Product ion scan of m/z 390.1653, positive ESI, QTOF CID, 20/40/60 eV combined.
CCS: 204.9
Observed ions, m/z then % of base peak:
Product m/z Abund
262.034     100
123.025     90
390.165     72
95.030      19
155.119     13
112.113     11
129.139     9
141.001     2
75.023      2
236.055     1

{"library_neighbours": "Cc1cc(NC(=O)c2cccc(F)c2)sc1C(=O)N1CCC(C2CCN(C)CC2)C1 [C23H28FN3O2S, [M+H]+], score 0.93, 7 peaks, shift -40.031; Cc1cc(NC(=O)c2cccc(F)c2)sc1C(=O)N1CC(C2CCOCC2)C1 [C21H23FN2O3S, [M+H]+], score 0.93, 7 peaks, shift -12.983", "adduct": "[M+H]+", "candidate_formulas": "C20H24FN3O2S (+1.8 ppm), C15H25ClFN7S (+4.0 ppm), C14H25Cl2N9 (-7.6 ppm), C11H28ClN7O4S (-8.2 ppm), C17H25ClF5NO (+9.1 ppm); 104 CHNOPSFCl formulas within 10 ppm", "formula": "C20H24FN3O2S", "fragments": "262.034 C13H9FNO2S+, 155.119 C8H15N2O+, 129.139 C7H17N2+, 123.025 C7H4FO+, 112.113 C7H14N+, 95.030 C6H4F+", "smiles": "Cc1cc(NC(=O)c2cccc(F)c2)sc1C(=O)NCCC1CCCNC1"}
